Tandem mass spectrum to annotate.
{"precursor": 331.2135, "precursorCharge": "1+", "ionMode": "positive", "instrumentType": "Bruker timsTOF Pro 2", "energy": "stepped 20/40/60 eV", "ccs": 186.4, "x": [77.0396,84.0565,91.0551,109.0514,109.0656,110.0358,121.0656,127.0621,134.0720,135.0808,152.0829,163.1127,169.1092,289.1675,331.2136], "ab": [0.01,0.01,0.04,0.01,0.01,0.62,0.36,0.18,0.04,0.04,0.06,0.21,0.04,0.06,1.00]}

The [M+H]+ assignment implies a neutral mass of 331.2135 - 1.0073 = 330.2062 Da.
Searched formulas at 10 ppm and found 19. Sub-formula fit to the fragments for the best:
C15H27FN4O3 -1.5 ppm, 100%
C9H28FN8O2P +1.6 ppm, 96%
C18H26N4O2 +2.0 ppm, 100%
C16H31N2O3P -3.0 ppm, 100%
C11H23FN10O +6.6 ppm, 100%
Result: C18H26N4O2 (+2.0 ppm, RDBE 8). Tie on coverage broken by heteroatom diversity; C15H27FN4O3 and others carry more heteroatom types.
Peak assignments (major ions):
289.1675 C15H21N4O2+, loss of propene (C3H6)
169.1092 C7H13N4O+, loss of C11H14O
163.1127 C11H15O+, loss of C7H12N4O
152.0829 C7H10N3O+, loss of C11H17NO
134.0720 C7H8N3+, loss of C11H19NO2
127.0621 C4H7N4O+, loss of C14H20O
121.0656 C8H9O+, loss of C10H18N4O; methoxybenzyl
110.0358 C4H4N3O+, loss of C14H23NO
91.0551 C7H7+, loss of C11H20N4O2; benzyl/tropylium
Assigned: 5-amino-N-[1-(4-methoxyphenyl)-2-methylpropan-2-yl]-1-(propan-2-yl)-1H-pyrazole-4-carboxamide / C18H26N4O2 / COc1ccc(CC(C)(C)NC(=O)c2cnn(C(C)C)c2N)cc1
